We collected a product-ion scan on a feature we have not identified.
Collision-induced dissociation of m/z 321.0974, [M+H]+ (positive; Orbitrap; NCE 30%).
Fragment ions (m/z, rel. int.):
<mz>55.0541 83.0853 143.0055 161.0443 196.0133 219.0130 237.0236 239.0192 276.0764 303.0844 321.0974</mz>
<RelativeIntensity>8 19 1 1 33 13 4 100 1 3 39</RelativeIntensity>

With [M+H]+ as the ion type, we get M = 321.0974 - 1.0073 = 320.0901.
formula_candidates=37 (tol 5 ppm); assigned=C14H16ClF3N2O; error=-0.6 ppm; rdbe=6
Here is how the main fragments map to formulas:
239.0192 C8H7ClF3N2O+, loss of C6H10
219.0130 C8H6ClF2N2O+, loss of C6H11F
196.0133 C7H6ClF3N+, loss of C7H11NO
83.0853 C6H11+, loss of C8H6ClF3N2O
55.0541 C4H7+, loss of C10H10ClF3N2O
Pieces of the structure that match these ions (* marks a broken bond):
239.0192 *NC(=O)Nc1ccc(Cl)c(C(F)(F)F)c1
196.0133 *Nc1ccc(Cl)c(C(F)(F)F)c1
83.0853 *C1CCCCC1
Candidate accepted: FC(F)(F)c1cc(NC(=O)NC2CCCCC2)ccc1Cl, C14H16ClF3N2O.
